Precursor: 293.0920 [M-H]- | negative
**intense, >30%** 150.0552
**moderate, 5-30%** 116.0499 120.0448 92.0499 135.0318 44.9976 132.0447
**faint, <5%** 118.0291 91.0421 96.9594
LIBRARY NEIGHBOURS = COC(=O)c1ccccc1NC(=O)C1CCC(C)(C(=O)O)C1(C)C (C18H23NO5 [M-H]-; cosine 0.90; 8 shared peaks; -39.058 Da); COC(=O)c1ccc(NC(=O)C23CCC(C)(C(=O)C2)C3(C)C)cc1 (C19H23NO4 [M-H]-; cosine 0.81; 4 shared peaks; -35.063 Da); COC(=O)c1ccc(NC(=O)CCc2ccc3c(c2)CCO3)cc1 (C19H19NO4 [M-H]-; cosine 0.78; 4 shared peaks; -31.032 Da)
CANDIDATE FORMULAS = C9H18N4O5S (-1.7 ppm), C17H14N2O3 (-4.0 ppm), C15H13F3N2O (+4.3 ppm); 19 CHNOPSFCl formulas within 5 ppm
FORMULA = C17H14N2O3
FRAGMENTS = 150.0552 C8H8NO2-; 135.0318 C7H5NO2-; 132.0447 C8H6NO-; 120.0448 C7H6NO-; 118.0291 C7H4NO-; 116.0499 C8H6N-; 92.0499 C6H6N-; 44.9976 CHO2-
CLASS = Benzene and substituted derivatives
SMILES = COC(=O)c1ccccc1NC(=O)c1c[nH]c2ccccc12
NAME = Cephalandole B
INSTRUMENT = Orbitrap ID-X
COLLISION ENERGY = 45% (normalized)
